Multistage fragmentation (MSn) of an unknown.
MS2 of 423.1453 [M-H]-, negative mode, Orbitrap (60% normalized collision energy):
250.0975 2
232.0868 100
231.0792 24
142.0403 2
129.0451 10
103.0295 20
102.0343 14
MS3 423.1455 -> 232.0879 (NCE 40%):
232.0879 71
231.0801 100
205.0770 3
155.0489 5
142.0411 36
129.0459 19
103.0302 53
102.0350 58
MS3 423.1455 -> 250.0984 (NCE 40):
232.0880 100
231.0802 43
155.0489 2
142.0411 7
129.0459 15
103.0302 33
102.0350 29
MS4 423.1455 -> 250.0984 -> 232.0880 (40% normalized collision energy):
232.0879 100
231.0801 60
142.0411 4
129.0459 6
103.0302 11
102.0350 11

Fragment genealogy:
C25H19N4O3- -(C10H9NO3)-> C15H10N3-
formula: C25H20N4O3
smiles: c1(-c2ccccc2)ncc(C(=O)Nc2cccc(C(=O)OCC)c2)c(-c2ccncc2)n1
name: ETHYL 3-[2-PHENYL-4-(PYRIDIN-4-YL)PYRIMIDINE-5-AMIDO]BENZOATE
